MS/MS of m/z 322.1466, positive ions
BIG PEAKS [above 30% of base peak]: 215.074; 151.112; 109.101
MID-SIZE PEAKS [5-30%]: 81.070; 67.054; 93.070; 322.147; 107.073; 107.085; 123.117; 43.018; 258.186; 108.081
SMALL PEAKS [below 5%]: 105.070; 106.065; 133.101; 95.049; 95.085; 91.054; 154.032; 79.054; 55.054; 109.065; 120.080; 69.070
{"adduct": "[M+H]+", "formula": "C17H23NO3S", "instrument": "Orbitrap ID-X", "collision_energy": "merged NCE 15/20/60"}
